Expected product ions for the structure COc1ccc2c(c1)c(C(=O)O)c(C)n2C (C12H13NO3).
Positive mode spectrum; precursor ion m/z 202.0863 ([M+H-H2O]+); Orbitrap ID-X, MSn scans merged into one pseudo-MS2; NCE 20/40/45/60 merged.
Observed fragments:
#peak_mz,Relative intensity,Ion
67.042,49,
77.038,109,C6H5+
89.038,87,
95.049,124,
103.054,180,
116.049,46,
130.065,712,C9H8N+
131.073,1000,C9H9N+
159.067,142,C10H9NO+
187.063,493,C11H9NO2+
202.086,868,C12H12NO2+
